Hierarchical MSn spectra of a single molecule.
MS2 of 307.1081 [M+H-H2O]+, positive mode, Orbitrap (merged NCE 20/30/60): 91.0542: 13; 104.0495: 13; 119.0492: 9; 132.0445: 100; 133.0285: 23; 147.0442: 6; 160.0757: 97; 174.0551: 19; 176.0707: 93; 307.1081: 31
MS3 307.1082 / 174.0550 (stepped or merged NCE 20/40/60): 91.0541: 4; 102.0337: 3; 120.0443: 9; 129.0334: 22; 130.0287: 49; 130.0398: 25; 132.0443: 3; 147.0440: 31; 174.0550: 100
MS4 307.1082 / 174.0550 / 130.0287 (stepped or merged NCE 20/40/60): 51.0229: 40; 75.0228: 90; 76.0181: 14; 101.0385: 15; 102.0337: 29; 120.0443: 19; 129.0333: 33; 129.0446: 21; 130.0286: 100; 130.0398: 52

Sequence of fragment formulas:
C18H15N2O3+, minus C8H7NO gives C10H8NO2+, minus C2H4O gives C8H4NO+
Give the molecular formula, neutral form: C18H16N2O4. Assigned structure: C1(=O)c2ccccc2C(O)N1CCN1C(=O)c2ccccc2C1O.
